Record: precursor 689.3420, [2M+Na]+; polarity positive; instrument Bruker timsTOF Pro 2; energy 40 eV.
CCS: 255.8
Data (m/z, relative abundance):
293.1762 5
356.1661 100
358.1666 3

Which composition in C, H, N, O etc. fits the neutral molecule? C19H27NO2S. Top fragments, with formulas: 356.1661 C19H27NNaO2S+.
